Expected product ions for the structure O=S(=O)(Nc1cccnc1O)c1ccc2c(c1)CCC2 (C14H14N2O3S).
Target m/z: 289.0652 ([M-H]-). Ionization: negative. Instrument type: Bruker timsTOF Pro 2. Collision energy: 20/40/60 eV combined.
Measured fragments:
[63.963, 6] <O2S->
[117.071, 11] <C9H9->
[133.066, 2]
[181.033, 100] <C9H9O2S->
[289.066, 13] <C14H13N2O3S->
